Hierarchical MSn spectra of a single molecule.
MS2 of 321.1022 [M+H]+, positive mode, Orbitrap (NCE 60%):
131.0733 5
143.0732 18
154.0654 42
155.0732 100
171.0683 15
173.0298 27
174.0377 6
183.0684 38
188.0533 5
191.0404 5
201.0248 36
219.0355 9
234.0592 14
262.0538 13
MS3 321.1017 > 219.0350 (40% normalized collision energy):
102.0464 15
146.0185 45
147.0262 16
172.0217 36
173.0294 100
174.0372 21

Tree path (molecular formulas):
C14H17N4O3S+ -(C3H8N3O)-> C11H9NO2S+
Formula	C14H16N4O3S
Name	Eniporide
Smiles	Cc1cc(-n2cccc2)c(S(C)(=O)=O)cc1C(=O)N=C(N)N
